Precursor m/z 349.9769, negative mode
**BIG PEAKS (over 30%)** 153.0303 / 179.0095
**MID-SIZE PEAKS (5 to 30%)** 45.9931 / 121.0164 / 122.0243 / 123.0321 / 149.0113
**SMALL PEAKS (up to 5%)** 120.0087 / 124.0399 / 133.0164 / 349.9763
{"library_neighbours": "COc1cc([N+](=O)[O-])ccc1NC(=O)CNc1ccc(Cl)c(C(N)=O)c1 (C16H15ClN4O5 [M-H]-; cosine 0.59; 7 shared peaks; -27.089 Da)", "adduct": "[M-H]-", "formula": "C13H10BrN3O4", "fragments": "179.0095 C7H3N2O4-, 153.0303 C6H5N2O3-, 149.0113 C7H3NO3-, 124.0399 C6H6NO2-, 123.0321 C6H5NO2-, 122.0243 C6H4NO2-, 121.0164 C6H3NO2-, 45.9931 NO2-", "smiles": "O=C(Nc1ccc([N+](=O)[O-])cc1O)Nc1ccccc1Br", "instrument": "Orbitrap ID-X", "collision_energy": "NCE 15/20/60 merged"}
